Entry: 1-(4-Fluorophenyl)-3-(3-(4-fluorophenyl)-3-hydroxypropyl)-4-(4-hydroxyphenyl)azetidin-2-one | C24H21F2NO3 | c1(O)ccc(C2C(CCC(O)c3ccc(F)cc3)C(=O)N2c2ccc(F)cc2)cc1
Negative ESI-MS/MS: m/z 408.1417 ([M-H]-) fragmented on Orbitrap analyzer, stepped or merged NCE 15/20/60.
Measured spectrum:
93.0337  4 = C6H5O-, 95.0294  4 = C6H4F-, 106.0415  2 = C7H6O-, 119.0492  14 = C8H7O-, 131.0491  2 = C9H7O-, 132.0570  14 = C9H8O-, 137.0397  2, 175.0751  4 = C11H11O2-, 271.1127  100, 408.1405  4
